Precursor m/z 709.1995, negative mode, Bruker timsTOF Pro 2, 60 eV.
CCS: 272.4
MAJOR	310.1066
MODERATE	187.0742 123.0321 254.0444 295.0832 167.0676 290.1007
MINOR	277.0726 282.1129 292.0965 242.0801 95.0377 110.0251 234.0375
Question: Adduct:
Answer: [2M-H]-
Question: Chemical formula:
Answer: C17H16F3NO4
Question: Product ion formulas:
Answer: 242.0801 C12H11F3NO-; 187.0742 C10H10F3-; 167.0676 C10H9F2-
Question: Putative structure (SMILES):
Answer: CC(C)(CNC(=O)c1cc(C(=O)O)co1)c1ccc(C(F)(F)F)cc1
